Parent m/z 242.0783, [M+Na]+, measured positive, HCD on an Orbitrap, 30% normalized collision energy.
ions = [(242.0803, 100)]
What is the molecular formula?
C12H13NO3
